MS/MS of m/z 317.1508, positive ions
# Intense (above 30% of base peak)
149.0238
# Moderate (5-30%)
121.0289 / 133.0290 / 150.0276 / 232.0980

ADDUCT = [M+H]+
NEUTRAL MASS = 316.1423
FORMULA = C17H20N2O4
FRAGMENTS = 232.0980 C13H14NO3+; 149.0238 C8H5O3+; 133.0290 C8H5O2+; 121.0289 C7H5O2+
SMILES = O=C(O)c1cccc(C(=O)N2CCC(NC(=O)C3CC3)CC2)c1
INSTRUMENT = Bruker timsTOF Pro 2
COLLISION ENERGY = 40 eV
